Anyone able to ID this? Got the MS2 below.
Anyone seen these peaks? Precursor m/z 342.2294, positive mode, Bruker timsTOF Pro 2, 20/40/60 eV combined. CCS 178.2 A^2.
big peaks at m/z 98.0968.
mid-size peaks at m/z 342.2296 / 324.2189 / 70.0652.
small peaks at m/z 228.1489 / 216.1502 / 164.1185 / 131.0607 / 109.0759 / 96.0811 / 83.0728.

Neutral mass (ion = [M+H]+): 342.2294 - 1.0073 = 341.2221 Da.
10 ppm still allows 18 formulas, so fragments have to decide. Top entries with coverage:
C19H27N5O +1.7 ppm, 100%
C16H28FN5O2 -1.7 ppm, 97%
C17H32N3O2P -3.2 ppm, 96%
C18H32ClN3O -3.7 ppm, 96%
C18H31NO5 +5.6 ppm, 96%
Result: C19H27N5O (+1.7 ppm, RDBE 9). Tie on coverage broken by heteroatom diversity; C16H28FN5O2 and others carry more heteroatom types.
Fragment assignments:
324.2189 C19H26N5+, loss of water (H2O)
98.0968 C6H12N+, loss of C13H16N4O
70.0652 C4H8N+, loss of C15H20N4O
Pretty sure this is c1(C)cc(C)nn1CC(=O)Nc1ccccc1NC1CCN(C)CC1 - formula checks out as C19H27N5O.
